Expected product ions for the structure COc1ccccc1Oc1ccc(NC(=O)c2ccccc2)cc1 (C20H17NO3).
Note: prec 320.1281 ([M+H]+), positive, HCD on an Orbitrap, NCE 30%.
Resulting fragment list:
major: 95.0488 123.0437
moderate: 105.0332 222.0697 320.1281
